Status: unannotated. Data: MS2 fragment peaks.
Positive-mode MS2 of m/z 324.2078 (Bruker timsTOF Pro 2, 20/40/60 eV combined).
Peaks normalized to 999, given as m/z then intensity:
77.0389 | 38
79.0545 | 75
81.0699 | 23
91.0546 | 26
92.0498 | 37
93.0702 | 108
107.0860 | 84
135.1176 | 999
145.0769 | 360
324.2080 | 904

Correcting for [M+H]+, the parent compound comes out at 324.2078 - 1.0073 = 323.2005 Da.
Q: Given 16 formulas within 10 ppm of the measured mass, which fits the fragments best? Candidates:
C17H26FN3O2 -1.2 ppm, 100%
C20H25N3O +2.4 ppm, 100%
C18H30NO2P -2.8 ppm, 79%
C13H22FN9 +7.1 ppm, 100%
C17H29N3OS -8.1 ppm, 100%
Explained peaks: C20H25N3O ties C13H22FN9. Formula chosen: C20H25N3O (+2.4 ppm, RDBE 10).
Sub-formulas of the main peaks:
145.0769 C9H9N2+, loss of C11H17NO
135.1176 C10H15+, loss of C10H11N3O
107.0860 C8H11+, loss of C12H15N3O
93.0702 C7H9+, loss of C13H17N3O
79.0545 C6H7+, loss of C14H19N3O
Rough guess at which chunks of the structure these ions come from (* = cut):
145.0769 *C(C)c1nc2ccccc2[nH]1
135.1176 *C12CC3CC(CC(C3)C1)C2
Assigned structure CC(NC(=O)C12CC3CC(CC(C3)C1)C2)c1nc2ccccc2[nH]1; molecular formula C20H25N3O.
